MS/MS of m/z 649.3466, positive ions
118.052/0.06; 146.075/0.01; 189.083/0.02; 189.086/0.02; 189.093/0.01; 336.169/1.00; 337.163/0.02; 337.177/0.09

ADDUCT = [2M+Na]+
NEUTRAL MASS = 313.1790
FORMULA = C18H23N3O2
NAME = N-methyl-N-[(1-methyl-1H-imidazol-2-yl)methyl]-2-(5,6,7,8-tetrahydronaphthalen-2-yloxy)acetamide
SMILES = CN(Cc1nccn1C)C(=O)COc1ccc2c(c1)CCCC2
INSTRUMENT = Bruker timsTOF Pro 2
COLLISION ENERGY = stepped 20/40/60 eV
CCS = 249.2
